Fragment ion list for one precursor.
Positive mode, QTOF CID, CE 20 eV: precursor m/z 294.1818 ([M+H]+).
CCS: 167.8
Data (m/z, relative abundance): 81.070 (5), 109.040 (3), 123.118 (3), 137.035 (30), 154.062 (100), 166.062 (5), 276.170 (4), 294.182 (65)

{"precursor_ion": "C15H24N3O3+", "formula": "C15H23N3O3", "rdbe": "6", "smiles": "COc1cnc(C(=O)NCC2(C(C)CCO)CCC2)nc1"}
